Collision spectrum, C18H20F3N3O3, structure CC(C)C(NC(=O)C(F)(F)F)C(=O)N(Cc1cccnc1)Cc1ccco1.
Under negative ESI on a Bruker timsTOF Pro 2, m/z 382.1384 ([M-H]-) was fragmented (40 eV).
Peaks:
68.997 100
112.002 35
133.041 8
139.052 23
150.052 8
177.030 5
187.087 26
189.054 60
205.061 25
205.066 4
216.077 78
230.091 11
230.095 5
231.101 10
232.108 82
269.079 7
